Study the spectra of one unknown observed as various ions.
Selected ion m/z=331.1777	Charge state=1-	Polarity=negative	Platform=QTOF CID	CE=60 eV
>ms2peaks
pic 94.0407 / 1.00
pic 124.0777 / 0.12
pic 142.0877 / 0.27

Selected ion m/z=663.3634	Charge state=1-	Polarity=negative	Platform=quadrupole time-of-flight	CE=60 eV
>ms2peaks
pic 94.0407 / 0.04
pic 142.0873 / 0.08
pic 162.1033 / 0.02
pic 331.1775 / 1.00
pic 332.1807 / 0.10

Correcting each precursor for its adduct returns 332.1850 from 331.1777 as [M-H]-; 332.1853 from 663.3634 as [2M-H]-.
What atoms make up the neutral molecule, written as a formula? C17H24N4O3. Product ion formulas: from the [2M-H]- precursor, 331.1775 C17H23N4O3-; 142.0873 C7H12NO2-; 94.0407 C4H4N3-. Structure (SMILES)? O=C(O)C1CCCC(NC(=O)C2CCN(c3cnccn3)CC2)C1.
